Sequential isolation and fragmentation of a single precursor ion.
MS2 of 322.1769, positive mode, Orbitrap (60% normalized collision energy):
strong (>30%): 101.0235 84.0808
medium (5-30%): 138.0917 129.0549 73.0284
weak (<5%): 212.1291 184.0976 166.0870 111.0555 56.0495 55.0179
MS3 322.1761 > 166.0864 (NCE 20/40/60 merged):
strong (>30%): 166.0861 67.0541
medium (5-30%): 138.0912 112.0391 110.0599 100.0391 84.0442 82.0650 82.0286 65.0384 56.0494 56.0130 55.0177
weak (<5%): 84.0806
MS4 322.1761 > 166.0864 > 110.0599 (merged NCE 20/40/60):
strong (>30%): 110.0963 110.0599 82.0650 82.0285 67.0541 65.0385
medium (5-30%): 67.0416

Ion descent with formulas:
C16H24N3O4+ -(C7H12N2O2)-> C9H12NO2+ -(C3H4O)-> C6H8NO+
Q: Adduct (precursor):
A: [M+H]+
Q: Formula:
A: C16H23N3O4
Q: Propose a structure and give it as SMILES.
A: CCOC(=O)CCC(=O)N1CCCC(Oc2ccnc(C)n2)C1
